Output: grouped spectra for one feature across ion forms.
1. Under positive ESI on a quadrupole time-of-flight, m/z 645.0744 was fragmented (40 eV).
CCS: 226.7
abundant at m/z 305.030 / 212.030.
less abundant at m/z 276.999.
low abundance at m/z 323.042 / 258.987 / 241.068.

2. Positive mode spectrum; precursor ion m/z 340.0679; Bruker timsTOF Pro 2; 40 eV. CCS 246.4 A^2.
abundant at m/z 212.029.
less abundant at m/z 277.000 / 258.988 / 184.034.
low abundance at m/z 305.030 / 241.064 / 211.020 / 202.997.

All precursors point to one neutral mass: 322.0336 from 645.0744 as [2M+H]+; 322.0341 from 340.0679 as [M+NH4]+.
1. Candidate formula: C15H14O4S2
2. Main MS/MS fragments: from the [2M+H]+ precursor, 305.030 C15H13O3S2+; 276.999 C13H9O3S2+; 212.030 C13H8OS+
3. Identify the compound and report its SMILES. CCS(=O)(=O)c1ccc(Sc2ccccc2C(=O)O)cc1
